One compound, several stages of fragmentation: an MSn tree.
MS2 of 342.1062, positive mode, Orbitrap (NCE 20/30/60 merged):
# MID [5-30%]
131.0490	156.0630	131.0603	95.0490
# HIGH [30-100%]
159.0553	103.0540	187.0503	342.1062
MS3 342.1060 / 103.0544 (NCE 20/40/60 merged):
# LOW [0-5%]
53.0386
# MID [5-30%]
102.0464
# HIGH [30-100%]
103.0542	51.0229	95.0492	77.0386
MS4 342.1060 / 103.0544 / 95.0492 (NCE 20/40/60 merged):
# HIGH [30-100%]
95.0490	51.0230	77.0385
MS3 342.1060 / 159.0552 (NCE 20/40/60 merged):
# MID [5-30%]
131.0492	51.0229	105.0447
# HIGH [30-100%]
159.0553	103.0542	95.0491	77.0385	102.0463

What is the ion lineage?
C15H15F3N3O3+, minus C6H8F3NO2 gives C9H7N2O+
Ion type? [M+H]+. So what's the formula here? C15H14F3N3O3. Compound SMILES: C1(C(F)(F)F)CN(C(=O)Cc2n[nH]c(=O)c3ccccc23)CCO1.
